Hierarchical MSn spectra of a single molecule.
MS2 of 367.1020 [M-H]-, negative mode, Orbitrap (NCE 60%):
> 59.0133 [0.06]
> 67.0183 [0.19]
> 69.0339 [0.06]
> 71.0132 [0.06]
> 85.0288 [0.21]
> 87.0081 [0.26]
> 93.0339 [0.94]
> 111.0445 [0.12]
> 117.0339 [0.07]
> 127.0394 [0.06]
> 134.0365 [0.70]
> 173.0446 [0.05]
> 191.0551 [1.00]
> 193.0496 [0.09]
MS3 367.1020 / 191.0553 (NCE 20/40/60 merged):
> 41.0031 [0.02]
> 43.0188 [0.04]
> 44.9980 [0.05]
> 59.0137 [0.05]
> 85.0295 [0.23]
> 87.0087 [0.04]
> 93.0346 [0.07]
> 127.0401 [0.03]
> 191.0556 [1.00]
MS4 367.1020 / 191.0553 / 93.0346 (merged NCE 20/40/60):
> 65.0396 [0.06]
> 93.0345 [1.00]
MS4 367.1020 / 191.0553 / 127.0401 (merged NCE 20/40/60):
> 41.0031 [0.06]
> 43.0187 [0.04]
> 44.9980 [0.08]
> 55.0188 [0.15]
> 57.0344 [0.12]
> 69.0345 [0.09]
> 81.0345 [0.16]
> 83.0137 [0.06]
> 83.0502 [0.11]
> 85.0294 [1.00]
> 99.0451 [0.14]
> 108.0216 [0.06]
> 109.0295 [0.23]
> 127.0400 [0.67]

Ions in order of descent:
C17H19O9-, minus C10H8O3 gives C7H11O6-, minus CH6O5 gives C6H5O-
C17H19O9-, minus C10H8O3 gives C7H11O6-, minus CH4O3 gives C6H7O3-
Formula	C17H20O9
Np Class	Shikimates and Phenylpropanoids > Phenylpropanoids (C6-C3) > Cinnamic acids and derivatives
Name	3-Feruloylquinic acid
Smiles	COc1cc(C=CC(=O)OC2CC(O)(C(=O)O)CC(O)C2O)ccc1O
Reported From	Coffea canephora, Artemisia annua, Prunus cerasus and others
